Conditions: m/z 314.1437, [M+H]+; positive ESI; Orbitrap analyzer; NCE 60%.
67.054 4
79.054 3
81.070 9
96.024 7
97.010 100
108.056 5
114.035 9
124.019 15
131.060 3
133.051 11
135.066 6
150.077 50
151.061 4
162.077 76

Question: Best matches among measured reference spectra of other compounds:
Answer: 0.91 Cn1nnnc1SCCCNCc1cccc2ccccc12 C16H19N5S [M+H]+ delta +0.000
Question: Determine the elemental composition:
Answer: C16H19N5S
Question: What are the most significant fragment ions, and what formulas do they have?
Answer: 162.077 C7H8N5+; 150.077 C6H8N5+; 135.066 C6H7N4+; 133.051 C6H5N4+; 97.010 C5H5S+; 81.070 C6H9+; 79.054 C6H7+; 67.054 C5H7+
Question: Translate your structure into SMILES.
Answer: Cn1cnc2c(NCC3(c4ccsc4)CCCC3)ncnc21
